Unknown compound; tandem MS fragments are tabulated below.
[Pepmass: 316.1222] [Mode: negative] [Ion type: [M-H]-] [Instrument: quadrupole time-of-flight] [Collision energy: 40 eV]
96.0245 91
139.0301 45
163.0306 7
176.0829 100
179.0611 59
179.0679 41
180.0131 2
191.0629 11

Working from [M-H]-: M = 316.1222 + 1.0073 = 317.1295 Da.
With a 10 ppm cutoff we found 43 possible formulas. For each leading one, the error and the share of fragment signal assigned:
C14H23NO5S -0.7 ppm, 88%
C15H16FN5O2 +2.1 ppm, 99%
C8H24N5O4PS +2.6 ppm, 99%
C15H19N5OS -4.9 ppm, 88%
C10H14F3N9 -9.3 ppm, 87%
Parsimony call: C15H16FN5O2 (+2.1 ppm, RDBE 10) beats C8H24N5O4PS, which covers the fragments equally but needs more heteroatom kinds.
Main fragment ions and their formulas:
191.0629 C10H8FN2O-, loss of C5H7N3O
176.0829 C9H10N3O-, loss of C6H5FN2O
96.0245 C5H3FN-, loss of C10H12N4O2
Rough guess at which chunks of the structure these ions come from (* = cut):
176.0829 *C1CCC(=O)NC1c1ccnn1C
96.0245 *c1ccc(F)cn1
Identified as Cn1nccc1C1NC(=O)CCC1NC(=O)c1ccc(F)cn1 (molecular formula C15H16FN5O2).
